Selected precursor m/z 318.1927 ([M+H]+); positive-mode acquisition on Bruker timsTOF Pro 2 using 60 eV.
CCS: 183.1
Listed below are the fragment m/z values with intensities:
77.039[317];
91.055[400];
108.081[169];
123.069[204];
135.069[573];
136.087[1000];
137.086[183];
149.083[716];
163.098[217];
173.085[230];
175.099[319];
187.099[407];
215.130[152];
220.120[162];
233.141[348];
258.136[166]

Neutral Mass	317.1852
Precursor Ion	C16H24N5O2+
Fragments	233.141 C12H17N4O+, 187.099 C10H11N4+, 175.099 C9H11N4+, 149.083 C7H9N4+, 136.087 C7H10N3+, 135.069 C6H7N4+, 91.055 C7H7+, 77.039 C6H5+
Formula	C16H23N5O2
Rdbe	8
Groups	lactam; alcohol; aniline nitrogen; piperazine; pyrrolidine; pyrimidine
Smiles	CN1CCN(c2cc(N3CCC(O)(C4CC4)C3)ncn2)CC1=O
Name	4-[6-(3-cyclopropyl-3-hydroxypyrrolidin-1-yl)pyrimidin-4-yl]-1-methylpiperazin-2-one
